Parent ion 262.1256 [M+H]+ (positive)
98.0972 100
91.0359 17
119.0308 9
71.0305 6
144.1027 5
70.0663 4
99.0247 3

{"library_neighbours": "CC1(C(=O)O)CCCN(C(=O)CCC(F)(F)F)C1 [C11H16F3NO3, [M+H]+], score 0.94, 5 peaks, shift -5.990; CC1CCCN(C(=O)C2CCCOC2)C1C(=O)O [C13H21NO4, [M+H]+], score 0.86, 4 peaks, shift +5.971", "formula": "C12H17F2NO3", "fragments": "144.1027 C7H14NO2+, 119.0308 C5H5F2O+, 98.0972 C6H12N+, 91.0359 C4H5F2+, 71.0305 C4H4F+", "smiles": "C1(C)CCCN(C(=O)C2CC(F)(F)C2)C1C(=O)O", "instrument": "Bruker timsTOF Pro 2", "collision_energy": "40 eV", "ccs": "153.1"}
